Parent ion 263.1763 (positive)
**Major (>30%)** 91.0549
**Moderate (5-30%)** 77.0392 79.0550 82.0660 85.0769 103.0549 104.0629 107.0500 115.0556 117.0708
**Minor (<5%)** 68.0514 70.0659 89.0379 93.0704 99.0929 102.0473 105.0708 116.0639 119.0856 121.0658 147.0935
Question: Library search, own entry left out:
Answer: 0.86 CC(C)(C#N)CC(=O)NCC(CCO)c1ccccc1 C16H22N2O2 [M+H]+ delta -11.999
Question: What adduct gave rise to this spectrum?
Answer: [M+H]+
Question: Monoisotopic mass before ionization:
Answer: 262.1681
Question: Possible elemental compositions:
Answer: C12H23FN2O3 (-0.9 ppm), C15H22N2O2 (+3.4 ppm), C14H27ClO2 (-3.6 ppm), C10H23ClN6 (+6.7 ppm), C12H26N2O2S (-9.4 ppm); 8 CHNOPSFCl formulas within 10 ppm
Question: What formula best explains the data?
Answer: C15H22N2O2
Question: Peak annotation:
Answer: 115.0556 C9H7+; 104.0629 C8H8+; 103.0549 C8H7+; 91.0549 C7H7+; 77.0392 C6H5+
Question: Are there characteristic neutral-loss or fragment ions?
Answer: 91.0549 = benzyl/tropylium; 77.0392 = phenyl; 70.0659 = pyrrolinium (proline/pyrrolidine immonium)
Question: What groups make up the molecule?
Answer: amide, primary amine, benzene ring, pyrrolidine
Question: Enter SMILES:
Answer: C(Oc1cccc(C(C)C)c1)C(=O)N1CCC(N)C1
Question: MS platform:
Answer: Bruker timsTOF Pro 2
Question: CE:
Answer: 60 eV
Question: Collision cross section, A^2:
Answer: 170.1
